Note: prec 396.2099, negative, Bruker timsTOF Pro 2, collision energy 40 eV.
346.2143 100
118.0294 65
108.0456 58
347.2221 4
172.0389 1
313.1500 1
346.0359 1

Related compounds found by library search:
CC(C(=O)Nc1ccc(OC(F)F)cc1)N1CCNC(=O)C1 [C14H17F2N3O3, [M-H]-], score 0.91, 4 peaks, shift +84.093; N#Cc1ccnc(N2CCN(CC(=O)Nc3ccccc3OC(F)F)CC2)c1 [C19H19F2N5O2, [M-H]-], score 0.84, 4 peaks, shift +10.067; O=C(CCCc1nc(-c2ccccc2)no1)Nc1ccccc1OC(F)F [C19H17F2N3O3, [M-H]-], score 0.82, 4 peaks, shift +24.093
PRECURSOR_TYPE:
[M-H]-
Formulas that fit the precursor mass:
C24H32NO2P (+0.3 ppm), C15H30ClF2N7O (+0.8 ppm), C20H29F2N3O3 (-1.3 ppm), C17H35NO7S (+9.4 ppm); 56 CHNOPSFCl formulas within 10 ppm
What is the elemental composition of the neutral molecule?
C20H29F2N3O3
Identify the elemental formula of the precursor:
C20H28F2N3O3-
Interpreted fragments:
346.2143 C19H28N3O3-, 118.0294 C7H4NO-, 108.0456 C6H6NO-
2D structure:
CC(C(=O)Nc1ccccc1OC(F)F)N1CCN(CC2CCOCC2)CC1
